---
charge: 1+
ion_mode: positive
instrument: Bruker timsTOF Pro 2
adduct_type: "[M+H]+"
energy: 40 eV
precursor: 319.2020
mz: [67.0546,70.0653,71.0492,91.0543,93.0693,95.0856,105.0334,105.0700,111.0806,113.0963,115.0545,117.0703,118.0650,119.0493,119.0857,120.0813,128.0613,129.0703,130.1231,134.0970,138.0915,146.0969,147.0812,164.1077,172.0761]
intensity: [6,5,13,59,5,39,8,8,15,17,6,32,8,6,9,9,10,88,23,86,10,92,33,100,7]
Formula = C18H26N2O3
Smiles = O=C(NCCC1CCCCO1)NC1CCOC1c1ccccc1
